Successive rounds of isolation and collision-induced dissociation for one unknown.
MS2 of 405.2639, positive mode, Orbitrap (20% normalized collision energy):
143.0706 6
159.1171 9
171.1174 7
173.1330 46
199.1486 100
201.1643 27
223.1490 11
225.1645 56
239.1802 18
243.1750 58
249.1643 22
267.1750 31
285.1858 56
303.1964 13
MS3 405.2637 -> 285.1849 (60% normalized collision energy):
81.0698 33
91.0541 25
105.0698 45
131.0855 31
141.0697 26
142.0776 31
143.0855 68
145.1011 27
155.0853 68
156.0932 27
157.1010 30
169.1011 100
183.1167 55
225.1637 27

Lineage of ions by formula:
C24H37O5+ -(C5H12O3)-> C19H25O2+
ADDUCT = [M+H]+
FORMULA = C24H36O5
NP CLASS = Polyketides > Cyclic polyketides > Monacolins and Monacolin derivatives
NAME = lovastatin
SMILES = C1C(C)C=C2C=CC(C)C(CCC3CC(O)CC(=O)O3)C2C1OC(=O)C(C)CC
